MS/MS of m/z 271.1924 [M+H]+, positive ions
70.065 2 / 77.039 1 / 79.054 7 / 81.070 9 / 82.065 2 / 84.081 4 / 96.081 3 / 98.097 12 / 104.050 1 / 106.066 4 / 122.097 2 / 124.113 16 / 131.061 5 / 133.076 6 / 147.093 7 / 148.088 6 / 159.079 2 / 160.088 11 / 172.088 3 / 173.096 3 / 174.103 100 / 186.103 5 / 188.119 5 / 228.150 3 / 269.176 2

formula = C16H22N4
groups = tertiary amine, nitrile, pyridine, piperidine, piperazine
name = 4,6-dimethyl-2-{octahydro-1H-pyrido[1,2-a]pyrazin-2-yl}pyridine-3-carbonitrile
smiles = Cc1cc(C)c(C#N)c(N2CCN3CCCCC3C2)n1
instrument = Bruker timsTOF Pro 2
collision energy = 40 eV
ccs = 167.2
